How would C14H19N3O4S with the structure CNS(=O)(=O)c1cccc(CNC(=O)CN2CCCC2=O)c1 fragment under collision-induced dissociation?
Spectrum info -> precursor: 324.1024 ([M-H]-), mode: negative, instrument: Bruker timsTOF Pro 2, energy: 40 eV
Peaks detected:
peak 197.0395 / 100; peak 225.0339 / 88; peak 170.0275 / 85; peak 93.9969 / 40; peak 133.0769 / 29; peak 84.0452 / 26; peak 161.0709 / 12; peak 63.9627 / 7; peak 168.0110 / 6; peak 92.9910 / 6; peak 120.0449 / 5; peak 324.1006 / 5; peak 141.0678 / 5; peak 154.0097 / 4; peak 161.0738 / 4; peak 183.0348 / 4; peak 239.0447 / 4; peak 64.9714 / 4; peak 239.0484 / 4; peak 148.0389 / 3
Collision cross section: 170.0
